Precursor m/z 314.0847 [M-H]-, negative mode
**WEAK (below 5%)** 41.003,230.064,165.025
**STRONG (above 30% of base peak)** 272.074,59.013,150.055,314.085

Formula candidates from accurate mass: C17H17NO3S (-3.0 ppm), C9H19ClFN5O2S (-3.9 ppm), C17H14FNO4 (+4.1 ppm); 26 CHNOPSFCl formulas within 5 ppm
Formula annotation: C17H17NO3S
Which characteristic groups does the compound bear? ester; amide; benzene ring
Predicted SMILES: C(C)(=O)Nc1ccc(Sc2ccccc2COC(C)=O)cc1
MS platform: Orbitrap ID-X
Collision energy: NCE 30
